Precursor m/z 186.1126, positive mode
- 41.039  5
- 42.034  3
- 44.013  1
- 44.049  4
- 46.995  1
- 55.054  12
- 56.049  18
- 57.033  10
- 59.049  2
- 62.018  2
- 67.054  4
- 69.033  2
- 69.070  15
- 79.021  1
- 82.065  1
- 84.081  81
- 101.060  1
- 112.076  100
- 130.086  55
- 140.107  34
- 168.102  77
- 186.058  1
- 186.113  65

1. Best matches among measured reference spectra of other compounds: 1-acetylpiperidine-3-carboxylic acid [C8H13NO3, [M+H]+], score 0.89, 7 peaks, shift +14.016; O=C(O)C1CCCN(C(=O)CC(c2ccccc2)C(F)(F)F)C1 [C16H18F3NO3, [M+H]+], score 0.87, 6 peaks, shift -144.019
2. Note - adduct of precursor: [M+H]+
3. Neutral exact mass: 185.1052
4. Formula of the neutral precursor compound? C9H15NO3
5. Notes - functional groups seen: carboxylic acid, amide, piperidine
6. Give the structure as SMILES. CCC(=O)N1CCCC(C(=O)O)C1
7. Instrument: Orbitrap ID-X, MSn scans merged into one pseudo-MS2
8. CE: NCE 15/20/30/40/60 merged
